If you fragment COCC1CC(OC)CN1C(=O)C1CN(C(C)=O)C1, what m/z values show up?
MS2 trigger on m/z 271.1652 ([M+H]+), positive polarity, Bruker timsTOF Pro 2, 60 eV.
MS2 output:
82.065 ... 999 [C5H8N+]
114.091 ... 424 [C6H12NO+]
94.066 ... 334 [C6H8N+]
80.049 ... 211 [C5H6N+]
71.049 ... 176 [C4H7O+]
67.054 ... 143 [C5H7+]
97.066 ... 84 [C6H9O+]
168.102 ... 79 [C9H14NO2+]
96.044 ... 78 [C5H6NO+]
85.064 ... 71 [C5H9O+]
86.061 ... 53 [C4H8NO+]
96.081 ... 49 [C6H10N+]
75.044 ... 48
82.027 ... 39 [C4H4NO+]
110.060 ... 39 [C6H8NO+]
95.049 ... 36 [C6H7O+]
Collision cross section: 162.6
